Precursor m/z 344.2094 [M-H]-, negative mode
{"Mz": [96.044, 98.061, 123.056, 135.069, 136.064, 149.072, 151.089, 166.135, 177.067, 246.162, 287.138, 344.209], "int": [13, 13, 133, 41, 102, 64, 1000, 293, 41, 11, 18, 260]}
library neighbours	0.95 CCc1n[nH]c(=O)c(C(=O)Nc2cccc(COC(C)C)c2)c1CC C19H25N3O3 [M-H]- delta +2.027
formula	C18H27N5O2
fragments	177.067 C9H9N2O2-, 166.135 C9H16N3-, 151.089 C8H11N2O-, 149.072 C8H9N2O-, 123.056 C6H7N2O-
groups	amide; pyrazole
smiles	CC(C)(C)Cc1cc(NC(=O)c2c(CC)c(CC)n[nH]c2=O)n(C)n1
name	N-[3-(2,2-dimethylpropyl)-1-methyl-1H-pyrazol-5-yl]-5,6-diethyl-3-oxo-2,3-dihydropyridazine-4-carboxamide
instrument	Bruker timsTOF Pro 2
collision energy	40 eV
ccs	194.2
